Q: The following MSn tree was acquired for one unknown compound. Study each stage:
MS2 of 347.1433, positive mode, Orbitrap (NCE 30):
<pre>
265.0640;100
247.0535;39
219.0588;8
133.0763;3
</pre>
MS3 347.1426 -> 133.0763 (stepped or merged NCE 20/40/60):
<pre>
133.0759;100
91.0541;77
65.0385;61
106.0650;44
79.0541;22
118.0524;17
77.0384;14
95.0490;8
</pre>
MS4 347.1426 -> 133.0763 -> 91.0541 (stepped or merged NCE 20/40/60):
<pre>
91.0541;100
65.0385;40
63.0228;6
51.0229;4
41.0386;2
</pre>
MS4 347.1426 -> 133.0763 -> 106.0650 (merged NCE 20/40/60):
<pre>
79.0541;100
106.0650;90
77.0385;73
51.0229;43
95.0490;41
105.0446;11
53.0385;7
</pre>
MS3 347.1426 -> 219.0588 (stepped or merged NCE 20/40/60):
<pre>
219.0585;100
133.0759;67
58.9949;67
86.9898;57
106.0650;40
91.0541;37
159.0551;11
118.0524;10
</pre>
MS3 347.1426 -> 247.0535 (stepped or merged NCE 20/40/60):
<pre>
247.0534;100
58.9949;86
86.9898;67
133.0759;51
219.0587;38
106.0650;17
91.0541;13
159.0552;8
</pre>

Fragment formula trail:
C18H23N2O3S+ -(C10H14O3S)-> C8H9N2+ -(CH2N2)-> C7H7+
C18H23N2O3S+ -(C10H14O3S)-> C8H9N2+ -(CHN)-> C7H8N+
C18H23N2O3S+ -(C7H12O2)-> C11H11N2OS+
C18H23N2O3S+ -(C6H12O)-> C12H11N2O2S+
Question: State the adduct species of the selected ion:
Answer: [M+H]+
Question: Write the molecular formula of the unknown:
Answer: C18H22N2O3S
Question: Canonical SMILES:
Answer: Cc1ccc(N=C2SC(CC(=O)O)C(=O)N2C2CCCCC2)cc1
Question: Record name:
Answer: 2-[3-cyclohexyl-2-(4-methylphenyl)imino-4-oxo-1,3-thiazolidin-5-yl]acetic acid
